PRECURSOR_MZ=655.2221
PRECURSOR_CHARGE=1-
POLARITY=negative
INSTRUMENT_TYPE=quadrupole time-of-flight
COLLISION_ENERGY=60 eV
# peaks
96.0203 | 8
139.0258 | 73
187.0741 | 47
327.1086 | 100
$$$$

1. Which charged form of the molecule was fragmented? [2M-H]-
2. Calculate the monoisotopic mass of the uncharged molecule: 328.1147
3. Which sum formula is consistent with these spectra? C14H15F3N4O2
4. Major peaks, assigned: 187.0741 C10H10F3-, 139.0258 C4H3N4O2-, 96.0203 C3H2N3O-
5. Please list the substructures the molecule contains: amide, benzene ring, trifluoromethyl
6. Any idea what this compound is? 2-methyl-N-[(5-oxo-4,5-dihydro-1H-1,2,4-triazol-3-yl)methyl]-2-[3-(trifluoromethyl)phenyl]propanamide
7. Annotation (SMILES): CC(C)(C(=O)NCc1n[nH]c(=O)[nH]1)c1cccc(C(F)(F)F)c1
